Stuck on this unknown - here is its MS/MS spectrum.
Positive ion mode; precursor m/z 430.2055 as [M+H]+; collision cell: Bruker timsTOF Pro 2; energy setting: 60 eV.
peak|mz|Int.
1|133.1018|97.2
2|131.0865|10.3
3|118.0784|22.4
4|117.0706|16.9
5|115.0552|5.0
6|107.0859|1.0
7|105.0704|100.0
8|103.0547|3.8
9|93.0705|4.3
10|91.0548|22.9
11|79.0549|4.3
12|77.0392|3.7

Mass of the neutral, [M+H]+ basis: 430.2055 - 1.0073 = 429.1982 Da
Accurate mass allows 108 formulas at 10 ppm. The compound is C24H31NO4S (+2.0 ppm, 10 rings plus double bonds).
Assigned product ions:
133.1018 C10H13+, loss of C14H19NO4S
118.0784 C9H10+, loss of C15H22NO4S
117.0706 C9H9+, loss of C15H23NO4S
105.0704 C8H9+, loss of C16H23NO4S
91.0548 C7H7+, loss of C17H25NO4S; benzyl/tropylium
Fragments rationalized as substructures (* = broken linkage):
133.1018 *Cc1ccc(C(C)C)cc1
118.0784 *c1ccc(C(C)C)cc1
117.0706 *c1ccc(C(C)C)cc1
105.0704 *c1c(C)cccc1C
It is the C24H31NO4S compound drawn as Cc1cccc(C)c1OCC(=O)N(Cc1ccc(C(C)C)cc1)C1CCS(=O)(=O)C1.
